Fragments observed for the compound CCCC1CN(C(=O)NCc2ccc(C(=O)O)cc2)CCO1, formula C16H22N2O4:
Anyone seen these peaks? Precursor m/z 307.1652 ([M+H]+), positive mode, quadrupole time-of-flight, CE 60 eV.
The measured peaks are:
<mz>74.0600 77.0387 79.0544 107.0492 130.1235 135.0447</mz>
<intensity>12.7 23.8 8.2 100.0 7.2 25.6</intensity>
<annotation>"C3H8NO+" "C6H5+" "C6H7+" "C7H7O+" "C7H16NO+" "C8H7O2+"</annotation>
